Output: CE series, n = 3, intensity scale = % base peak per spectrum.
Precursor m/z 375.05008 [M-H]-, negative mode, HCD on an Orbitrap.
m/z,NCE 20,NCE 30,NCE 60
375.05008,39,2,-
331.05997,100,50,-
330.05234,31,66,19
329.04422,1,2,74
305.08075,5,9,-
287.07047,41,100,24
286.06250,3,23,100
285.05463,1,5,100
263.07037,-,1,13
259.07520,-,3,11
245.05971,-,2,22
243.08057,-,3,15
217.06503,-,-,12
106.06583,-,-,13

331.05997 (C20H11O5-) rules the low-energy spectrum, and 286.06250 (C19H10O3-) rules the high-energy one.
What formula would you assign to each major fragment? 331.05997 C20H11O5-; 330.05234 C20H10O5-; 329.04422 C20H9O5-; 287.07047 C19H11O3-; 286.06250 C19H10O3-; 285.05463 C19H9O3-; 259.07520 C18H11O2-; 243.08057 C18H11O-. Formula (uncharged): C21H12O7. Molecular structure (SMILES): O=C(O)c1ccc2c(c1)C1(OC2=O)c2ccc(O)cc2Oc2cc(O)ccc21. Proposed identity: 6-Carboxyfluorescein.
